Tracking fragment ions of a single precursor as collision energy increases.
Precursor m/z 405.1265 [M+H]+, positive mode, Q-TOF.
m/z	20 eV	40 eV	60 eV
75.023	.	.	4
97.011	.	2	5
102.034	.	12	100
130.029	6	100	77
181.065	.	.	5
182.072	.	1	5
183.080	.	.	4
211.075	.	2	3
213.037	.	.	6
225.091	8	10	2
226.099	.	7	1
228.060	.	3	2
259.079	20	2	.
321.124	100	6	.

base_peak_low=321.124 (C19H17N2O3+); base_peak_high=102.034 (C7H4N+)
{"fragments": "321.124 C19H17N2O3+; 259.079 C15H15O2S+; 130.029 C8H4NO+; 102.034 C7H4N+", "formula": "C23H20N2O3S", "smiles": "c1(OC)cc2c(cc1OC)C(c1cccs1)N(C(=O)c1cccc(C#N)c1)CC2", "name": "3-[6,7-dimethoxy-1-(thiophen-2-yl)-1,2,3,4-tetrahydroisoquinoline-2-carbonyl]benzonitrile"}
